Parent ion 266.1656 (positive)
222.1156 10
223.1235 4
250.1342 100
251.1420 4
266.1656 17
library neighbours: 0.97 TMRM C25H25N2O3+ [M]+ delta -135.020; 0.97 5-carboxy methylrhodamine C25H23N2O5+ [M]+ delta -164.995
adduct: [M+H]+
candidate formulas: C17H19N3 (+1.6 ppm), C14H20FN3O (-2.7 ppm), C7H17F2N9 (+3.1 ppm), C9H23N5O2S (+4.1 ppm)
formula: C17H19N3
fragments: 251.1420 C16H17N3+, 250.1342 C16H16N3+, 223.1235 C15H15N2+, 222.1156 C15H14N2+
class: Organoheterocyclic compounds > Quinolines and derivatives > Benzoquinolines
name: Acridine orange
smiles: CN(C)c1ccc2cc3ccc(N(C)C)cc3nc2c1
instrument: Orbitrap ID-X
collision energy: NCE 60
